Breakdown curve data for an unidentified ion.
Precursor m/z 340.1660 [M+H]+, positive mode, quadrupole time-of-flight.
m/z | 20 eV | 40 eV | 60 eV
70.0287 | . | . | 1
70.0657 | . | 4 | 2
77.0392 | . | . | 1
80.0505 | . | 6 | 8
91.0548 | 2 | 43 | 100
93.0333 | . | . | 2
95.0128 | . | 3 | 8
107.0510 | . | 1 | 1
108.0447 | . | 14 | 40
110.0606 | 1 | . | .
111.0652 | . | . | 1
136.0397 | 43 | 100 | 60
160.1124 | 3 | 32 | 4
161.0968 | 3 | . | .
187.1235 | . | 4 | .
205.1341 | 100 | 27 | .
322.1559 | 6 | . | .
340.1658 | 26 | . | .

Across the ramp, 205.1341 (C12H17N2O+) is the base peak at the low end and 91.0548 (C7H7+) at the high end.
1. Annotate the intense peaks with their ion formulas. 205.1341 C12H17N2O+, 160.1124 C11H14N+, 136.0397 C7H6NO2+, 108.0447 C6H6NO+, 91.0548 C7H7+
2. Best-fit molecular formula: C19H21N3O3
3. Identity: N-(1-benzyl-2-oxopiperidin-3-yl)-6-hydroxy-2-methylpyridine-3-carboxamide
4. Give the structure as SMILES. c1(O)ccc(C(=O)NC2CCCN(Cc3ccccc3)C2=O)c(C)n1
